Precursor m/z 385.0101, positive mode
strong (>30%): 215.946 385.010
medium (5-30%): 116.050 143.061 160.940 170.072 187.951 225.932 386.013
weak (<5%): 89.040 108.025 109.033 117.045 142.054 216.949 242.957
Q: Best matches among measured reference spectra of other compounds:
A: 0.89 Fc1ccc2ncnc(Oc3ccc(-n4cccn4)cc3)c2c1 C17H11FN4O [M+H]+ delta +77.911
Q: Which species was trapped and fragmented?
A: [M+H]+
Q: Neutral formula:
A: C17H10BrFN4O
Q: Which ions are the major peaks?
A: 225.932 C8H2BrFNO+, 143.061 C9H7N2+
Q: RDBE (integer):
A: 14
Q: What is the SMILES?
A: Fc1cc2ncnc(Oc3ccc(-n4cccn4)cc3)c2cc1Br
Q: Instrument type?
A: Bruker timsTOF Pro 2
Q: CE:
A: stepped 20/40/60 eV
Q: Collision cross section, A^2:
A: 185.2
